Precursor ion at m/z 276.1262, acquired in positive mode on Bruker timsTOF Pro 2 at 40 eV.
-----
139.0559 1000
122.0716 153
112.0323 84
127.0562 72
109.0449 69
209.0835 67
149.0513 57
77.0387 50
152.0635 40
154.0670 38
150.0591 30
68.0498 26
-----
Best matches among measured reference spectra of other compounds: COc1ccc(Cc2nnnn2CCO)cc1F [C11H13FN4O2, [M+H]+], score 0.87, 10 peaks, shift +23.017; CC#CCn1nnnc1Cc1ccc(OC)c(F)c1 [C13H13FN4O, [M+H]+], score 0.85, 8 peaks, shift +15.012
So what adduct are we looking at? [M+H]+
Formula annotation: C13H14FN5O
Which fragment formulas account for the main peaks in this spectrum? 209.0835 C9H10FN4O+; 139.0559 C8H8FO+; 127.0562 C7H8FO+; 109.0449 C7H6F+; 77.0387 C6H5+
Compute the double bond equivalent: 9
Propose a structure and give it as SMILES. COc1ccc(Cc2nnnn2CCCC#N)cc1F
Compound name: 4-{5-[(3-fluoro-4-methoxyphenyl)methyl]-1H-1,2,3,4-tetrazol-1-yl}butanenitrile
